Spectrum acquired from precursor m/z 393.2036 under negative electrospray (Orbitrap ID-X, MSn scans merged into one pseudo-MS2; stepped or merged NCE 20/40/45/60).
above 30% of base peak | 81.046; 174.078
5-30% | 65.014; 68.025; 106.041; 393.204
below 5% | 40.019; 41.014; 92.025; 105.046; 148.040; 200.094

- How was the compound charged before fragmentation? [M-H]-
- What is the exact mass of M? 394.2117
- Fragmentation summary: 174.078 C8H8N5-, 81.046 C4H5N2-, 65.014 C3HN2-
- How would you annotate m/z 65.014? C3HN2-
- What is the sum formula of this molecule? C21H26N6O2
- Enter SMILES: CCCCOc1ccc(C(=O)NCCNc2cc(-n3ccnc3C)ncn2)cc1
